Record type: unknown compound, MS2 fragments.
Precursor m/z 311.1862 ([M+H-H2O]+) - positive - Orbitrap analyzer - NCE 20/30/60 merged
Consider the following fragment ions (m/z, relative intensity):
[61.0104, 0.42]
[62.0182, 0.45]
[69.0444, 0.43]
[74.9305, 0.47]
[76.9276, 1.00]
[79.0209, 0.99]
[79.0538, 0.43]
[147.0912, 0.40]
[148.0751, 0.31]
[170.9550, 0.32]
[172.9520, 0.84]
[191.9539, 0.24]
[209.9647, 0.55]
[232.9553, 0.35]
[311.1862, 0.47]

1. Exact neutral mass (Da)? 328.1899
2. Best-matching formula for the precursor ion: C18H23N4O+
3. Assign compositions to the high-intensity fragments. 147.0912 C9H11N2+, 79.0538 C6H7+, 69.0444 C3H5N2+
4. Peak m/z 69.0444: C3H5N2+
5. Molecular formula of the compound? C18H24N4O2
6. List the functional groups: amide; alcohol; pyrazole
7. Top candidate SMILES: O=C(NC1CC(Cn2cccn2)CC1O)c1cc2n(c1)CCCC2
